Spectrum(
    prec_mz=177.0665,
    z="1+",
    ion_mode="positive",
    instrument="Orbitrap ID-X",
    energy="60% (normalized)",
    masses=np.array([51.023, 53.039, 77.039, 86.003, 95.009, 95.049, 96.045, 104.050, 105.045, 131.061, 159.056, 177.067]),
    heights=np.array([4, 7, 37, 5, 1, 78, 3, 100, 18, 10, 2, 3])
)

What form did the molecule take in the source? [M+H]+. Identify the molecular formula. C9H8N2O2. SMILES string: Cc1cc(C(=O)O)c2[nH]ncc2c1.
